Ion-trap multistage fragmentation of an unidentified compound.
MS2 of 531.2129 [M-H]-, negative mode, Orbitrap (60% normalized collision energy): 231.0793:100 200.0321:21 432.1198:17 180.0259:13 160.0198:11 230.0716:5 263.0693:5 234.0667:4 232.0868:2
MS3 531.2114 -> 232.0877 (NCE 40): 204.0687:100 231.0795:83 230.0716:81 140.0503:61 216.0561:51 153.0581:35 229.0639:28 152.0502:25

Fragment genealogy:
C29H26F3N6O- -(C14H16F3N3O)-> C15H10N3-
1. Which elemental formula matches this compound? C29H27F3N6O
2. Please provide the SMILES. c1cc(C)c(C#Cc2cnc3cccnn23)cc1C(=O)Nc1ccc(CN2CCN(C)CC2)c(C(F)(F)F)c1
3. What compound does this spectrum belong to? Ponatinib
